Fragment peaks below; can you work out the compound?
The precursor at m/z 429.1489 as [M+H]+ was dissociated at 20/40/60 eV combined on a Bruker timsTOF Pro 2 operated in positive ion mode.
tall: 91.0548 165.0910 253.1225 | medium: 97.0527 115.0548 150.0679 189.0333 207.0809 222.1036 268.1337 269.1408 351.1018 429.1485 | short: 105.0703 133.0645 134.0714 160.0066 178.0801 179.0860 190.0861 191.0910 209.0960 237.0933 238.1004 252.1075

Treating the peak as [M+H]+ leaves a neutral of 429.1489 - 1.0073 = 428.1416 Da.
Against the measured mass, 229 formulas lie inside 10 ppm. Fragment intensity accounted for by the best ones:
C22H22ClFN4O2 +0.2 ppm, 100%
C21H22FN4O3P +0.6 ppm, 100%
C17H19F3N6O4 -0.9 ppm, 100%
C11H20F3N10O3P +1.6 ppm, 100%
C22H24N2O5S +2.4 ppm, 100%
The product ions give C22H24N2O5S and C17H19F3N6O4 the same support; formula: C22H24N2O5S (+2.4 ppm, RDBE 12).
Diagnostic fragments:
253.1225 C17H17O2+, loss of C5H8N2O3S
222.1036 C16H14O+, loss of C6H11N2O4S
165.0910 C10H13O2+, loss of C12H12N2O3S
150.0679 C9H10O2+, loss of C13H15N2O3S
91.0548 C7H7+, loss of C15H18N2O5S; benzyl/tropylium
Which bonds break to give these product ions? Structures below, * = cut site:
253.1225 *CCc1cc(OC)c(OC)cc1C(*)c1ccccc1
165.0910 *CCc1cc(OC)c(OC)cc1*
150.0679 *Cc1cc(OC)c(OC)cc1*
91.0548 *C(*)c1ccccc1
On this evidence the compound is 2-[(3,5-dimethyl-1,2-oxazol-4-yl)sulfonyl]-6,7-dimethoxy-1-phenyl-1,2,3,4-tetrahydroisoquinoline (C22H24N2O5S), SMILES COc1cc2c(cc1OC)C(c1ccccc1)N(S(=O)(=O)c1c(C)noc1C)CC2.
